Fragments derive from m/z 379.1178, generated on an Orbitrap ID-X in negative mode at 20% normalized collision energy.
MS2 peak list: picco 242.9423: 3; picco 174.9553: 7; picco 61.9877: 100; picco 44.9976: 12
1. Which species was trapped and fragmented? [M+HCOO]-
2. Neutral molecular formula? C16H19ClN4O2
3. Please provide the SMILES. Cc1noc(C)c1C(=O)N1C2CCC1CC(n1cc(Cl)cn1)C2
